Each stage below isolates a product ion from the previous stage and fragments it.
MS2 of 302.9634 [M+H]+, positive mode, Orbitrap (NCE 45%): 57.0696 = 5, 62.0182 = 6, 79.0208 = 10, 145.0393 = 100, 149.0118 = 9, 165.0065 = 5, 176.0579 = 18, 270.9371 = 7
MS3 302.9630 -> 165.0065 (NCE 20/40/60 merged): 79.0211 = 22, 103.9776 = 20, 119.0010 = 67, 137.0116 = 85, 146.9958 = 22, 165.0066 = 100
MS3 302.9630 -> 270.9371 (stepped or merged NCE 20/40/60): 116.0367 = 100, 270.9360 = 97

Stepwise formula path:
C9H8IN2O2+ -(CH4O)-> C8H4IN2O+
Formula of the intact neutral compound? C9H7IN2O2
Structure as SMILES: COC(=O)c1cccc2n[nH]c(I)c12
